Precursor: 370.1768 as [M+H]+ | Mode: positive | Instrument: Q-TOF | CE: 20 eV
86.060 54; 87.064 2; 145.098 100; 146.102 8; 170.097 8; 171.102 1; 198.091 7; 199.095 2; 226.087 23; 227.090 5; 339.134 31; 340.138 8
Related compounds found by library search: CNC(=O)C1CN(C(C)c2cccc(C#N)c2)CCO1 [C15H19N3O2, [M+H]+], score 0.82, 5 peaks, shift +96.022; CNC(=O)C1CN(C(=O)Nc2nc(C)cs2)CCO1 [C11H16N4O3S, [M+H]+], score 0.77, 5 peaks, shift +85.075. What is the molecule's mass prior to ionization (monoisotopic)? 369.1689. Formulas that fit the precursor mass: C20H23N3O4 (+1.8 ppm), C10H24FN9O3S (-3.1 ppm), C18H22F3N3O2 (+8.4 ppm); 66 CHNOPSFCl formulas within 10 ppm. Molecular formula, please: C20H23N3O4. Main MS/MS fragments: 339.134 C19H19N2O4+, 226.087 C14H12NO2+, 170.097 C12H12N+, 145.098 C6H13N2O2+, 86.060 C4H8NO+. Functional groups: amide; benzene ring; morpholine. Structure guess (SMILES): c1cccc2cccc(CC(=O)NCC(=O)N3CCOCC3C(=O)NC)c12. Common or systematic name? N-methyl-4-{2-[2-(naphthalen-1-yl)acetamido]acetyl}morpholine-3-carboxamide.
